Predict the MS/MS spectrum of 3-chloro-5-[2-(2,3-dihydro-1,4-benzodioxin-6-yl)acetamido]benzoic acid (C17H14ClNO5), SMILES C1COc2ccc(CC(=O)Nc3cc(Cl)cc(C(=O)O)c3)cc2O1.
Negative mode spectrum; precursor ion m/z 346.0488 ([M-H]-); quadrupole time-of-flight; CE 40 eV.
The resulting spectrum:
# m/z (Th)	Relative	assignment
90.0339	4	C6H4N-
92.0257	3
93.0336	7	C6H5O-
121.0295	9	C7H5O2-
121.0650	5	C8H9O-
122.0378	8
123.0454	81	C7H7O2-
134.0359	6
149.0617	100	C9H9O2-
266.0835	65	C16H12NO3-
276.0455	3	C14H11ClNO3-
Ion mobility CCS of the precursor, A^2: 171.8
